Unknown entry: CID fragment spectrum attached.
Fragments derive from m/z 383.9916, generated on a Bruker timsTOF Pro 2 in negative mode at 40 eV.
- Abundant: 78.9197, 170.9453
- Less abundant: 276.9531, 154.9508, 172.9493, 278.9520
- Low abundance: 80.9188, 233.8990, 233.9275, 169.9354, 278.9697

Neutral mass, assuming [M-H]-: 383.9916 + 1.0073 = 384.9989 Da.
Allowing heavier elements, C15H16BrNO4S fits at +1.4 ppm (RDBE 8).
Main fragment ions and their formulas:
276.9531 C9H10BrO3S-, loss of C6H5NO
170.9453 C6H4BrO-, loss of C9H11NO3S
154.9508 C6H4Br-, loss of C9H11NO4S
78.9197 Br-, loss of C15H15NO4S; bromide
Fragments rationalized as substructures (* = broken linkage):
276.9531 *S(=O)(=O)c1ccc(Br)c(OCCC)c1
170.9453 *Oc1cc(*)ccc1Br
154.9508 *c1ccc(Br)c(*)c1
Identification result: 4-bromo-N-(2-hydroxyphenyl)-3-propoxybenzene-1-sulfonamide (C15H16BrNO4S) with SMILES CCCOc1cc(S(=O)(=O)Nc2ccccc2O)ccc1Br.
